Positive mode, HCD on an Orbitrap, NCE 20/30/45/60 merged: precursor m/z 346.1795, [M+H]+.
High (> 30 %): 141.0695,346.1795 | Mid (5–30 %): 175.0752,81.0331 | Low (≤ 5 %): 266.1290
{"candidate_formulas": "C13H21F2N7O2 (-0.7 ppm), C23H23NO2 (-1.9 ppm), C12H25F2N3O6 (+3.1 ppm); 23 CHNOPSFCl formulas within 5 ppm", "formula": "C23H23NO2", "fragments": "175.0752 C11H11O2+, 141.0695 C11H9+", "rdbe": "13", "smiles": "CN(Cc1cccc2ccccc12)C(=O)c1ccc2c(c1)CC(C)(C)O2"}
